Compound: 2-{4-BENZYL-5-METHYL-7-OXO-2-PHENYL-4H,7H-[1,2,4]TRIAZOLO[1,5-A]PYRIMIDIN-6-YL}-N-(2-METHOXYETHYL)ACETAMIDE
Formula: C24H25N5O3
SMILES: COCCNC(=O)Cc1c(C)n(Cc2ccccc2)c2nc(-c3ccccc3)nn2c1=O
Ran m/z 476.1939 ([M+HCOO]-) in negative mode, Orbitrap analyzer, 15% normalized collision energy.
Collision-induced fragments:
large (30-100%): 430.1885 | medium (5-30%): 44.9975,249.1136
